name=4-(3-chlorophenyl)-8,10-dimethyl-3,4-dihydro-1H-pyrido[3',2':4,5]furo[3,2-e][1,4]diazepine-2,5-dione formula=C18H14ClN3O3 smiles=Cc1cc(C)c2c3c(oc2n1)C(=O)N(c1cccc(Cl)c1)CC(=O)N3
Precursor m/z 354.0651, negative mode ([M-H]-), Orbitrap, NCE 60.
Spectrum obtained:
MAJOR (> 30 %): [228.0522 [C12H8N2O3-]; 199.0496 [C11H7N2O2-]; 159.0550 [C9H7N2O-]; 147.0551 [C8H7N2O-]; 131.0603 [C8H7N2-]; 41.9979 [CNO-]]
MODERATE (5–30 %): [227.0443 [C12H7N2O3-]; 173.0705 [C10H9N2O-]; 171.0550; 161.0706 [C9H9N2O-]; 146.0599 [C9H8NO-]; 126.0105 [C6H5ClN-]]
